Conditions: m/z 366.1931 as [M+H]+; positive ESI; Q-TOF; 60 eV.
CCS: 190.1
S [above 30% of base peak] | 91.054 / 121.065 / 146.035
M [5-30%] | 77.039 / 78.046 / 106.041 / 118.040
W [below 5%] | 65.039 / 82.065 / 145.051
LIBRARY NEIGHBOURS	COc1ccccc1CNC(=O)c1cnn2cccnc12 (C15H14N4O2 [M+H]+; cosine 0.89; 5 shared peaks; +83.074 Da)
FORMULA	C20H23N5O2
FRAGMENTS	146.035 C7H4N3O+, 145.051 C7H5N4+, 121.065 C8H9O+, 118.040 C6H4N3+, 91.054 C7H7+, 78.046 C6H6+, 77.039 C6H5+
DIAGNOSTIC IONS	91.054 = benzyl/tropylium, 77.039 = phenyl
SMILES	COc1cccc(CN2CCC(NC(=O)c3cnn4cccnc34)CC2)c1
